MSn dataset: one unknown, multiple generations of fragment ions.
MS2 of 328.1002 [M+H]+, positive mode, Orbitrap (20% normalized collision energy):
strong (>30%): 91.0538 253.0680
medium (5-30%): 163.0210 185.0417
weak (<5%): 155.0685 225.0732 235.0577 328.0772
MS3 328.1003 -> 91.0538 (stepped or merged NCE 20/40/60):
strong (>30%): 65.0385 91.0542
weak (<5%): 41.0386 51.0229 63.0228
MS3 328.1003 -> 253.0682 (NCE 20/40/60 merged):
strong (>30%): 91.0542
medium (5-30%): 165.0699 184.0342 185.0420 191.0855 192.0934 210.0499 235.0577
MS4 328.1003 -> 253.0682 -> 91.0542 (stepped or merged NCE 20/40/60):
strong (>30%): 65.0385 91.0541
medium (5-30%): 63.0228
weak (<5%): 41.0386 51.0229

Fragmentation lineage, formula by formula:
C18H18NO3S+ -(C11H11NO3S)-> C7H7+
1. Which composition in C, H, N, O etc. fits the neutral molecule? C18H17NO3S
2. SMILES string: O=C(COCc1ccccc1)NCc1cc(-c2ccoc2)cs1
